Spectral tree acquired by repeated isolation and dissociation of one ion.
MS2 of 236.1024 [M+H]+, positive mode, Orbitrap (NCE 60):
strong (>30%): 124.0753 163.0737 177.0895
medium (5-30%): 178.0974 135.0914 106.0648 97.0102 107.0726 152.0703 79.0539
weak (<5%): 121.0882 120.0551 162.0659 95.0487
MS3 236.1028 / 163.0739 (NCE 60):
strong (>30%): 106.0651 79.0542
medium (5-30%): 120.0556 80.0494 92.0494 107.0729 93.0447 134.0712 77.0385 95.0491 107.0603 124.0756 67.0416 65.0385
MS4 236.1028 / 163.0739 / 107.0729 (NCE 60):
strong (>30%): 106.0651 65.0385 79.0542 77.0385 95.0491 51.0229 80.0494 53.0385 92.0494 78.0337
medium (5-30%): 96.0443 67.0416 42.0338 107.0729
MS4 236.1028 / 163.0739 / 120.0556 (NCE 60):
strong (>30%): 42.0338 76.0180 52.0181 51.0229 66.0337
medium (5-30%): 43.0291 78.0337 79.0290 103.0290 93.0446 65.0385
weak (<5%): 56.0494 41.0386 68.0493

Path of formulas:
C11H14N3O3+, minus C3H5O2 gives C8H9N3O+, minus CN2O gives C7H9N+
C11H14N3O3+, minus C3H5O2 gives C8H9N3O+, minus C2H3O gives C6H6N3+
1. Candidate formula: C11H13N3O3
2. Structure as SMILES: Cc1cc(C)c2c(OCC(=O)O)nn(C)c2n1
